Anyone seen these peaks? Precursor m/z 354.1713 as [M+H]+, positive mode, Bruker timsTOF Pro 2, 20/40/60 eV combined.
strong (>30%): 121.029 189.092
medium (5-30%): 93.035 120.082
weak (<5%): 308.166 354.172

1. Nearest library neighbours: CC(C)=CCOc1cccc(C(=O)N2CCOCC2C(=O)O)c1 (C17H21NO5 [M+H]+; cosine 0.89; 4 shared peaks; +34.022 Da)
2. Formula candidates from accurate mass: C13H28ClN5O2S (-3.4 ppm), C21H23NO4 (+3.7 ppm), C11H22ClF2N9 (-4.1 ppm), C10H23N7O7 (-5.3 ppm), C15H28ClNO6 (+9.9 ppm); 50 CHNOPSFCl formulas within 10 ppm
3. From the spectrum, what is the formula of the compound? C21H23NO4
4. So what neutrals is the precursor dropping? CH2O2 (formic acid (or H2O + CO)) to 308.166
5. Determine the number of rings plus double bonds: 11
6. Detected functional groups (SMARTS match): carboxylic acid; amide; benzene ring
7. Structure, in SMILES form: O=C(NC(Cc1ccccc1)C(=O)O)c1cccc(OC2CCCC2)c1
